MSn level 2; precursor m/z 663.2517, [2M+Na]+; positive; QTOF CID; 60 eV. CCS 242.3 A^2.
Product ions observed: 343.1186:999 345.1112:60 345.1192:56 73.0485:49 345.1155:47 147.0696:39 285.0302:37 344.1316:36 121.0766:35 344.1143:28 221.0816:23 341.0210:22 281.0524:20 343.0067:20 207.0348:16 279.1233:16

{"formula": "C15H20N4O2S", "smiles": "CCCc1nnc(N2CCCC2C(=O)NCc2ccco2)s1"}
